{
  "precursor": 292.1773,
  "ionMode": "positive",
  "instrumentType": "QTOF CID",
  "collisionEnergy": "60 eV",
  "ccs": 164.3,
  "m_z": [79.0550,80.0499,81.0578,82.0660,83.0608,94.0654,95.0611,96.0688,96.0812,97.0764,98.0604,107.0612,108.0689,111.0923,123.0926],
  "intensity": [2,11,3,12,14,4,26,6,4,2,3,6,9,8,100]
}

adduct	[M+H]+
formula	C14H21N5O2
smiles	CCc1nn(C)cc1CN1CCOCC1c1nc(C)no1
name	4-[(3-ethyl-1-methyl-1H-pyrazol-4-yl)methyl]-3-(3-methyl-1,2,4-oxadiazol-5-yl)morpholine
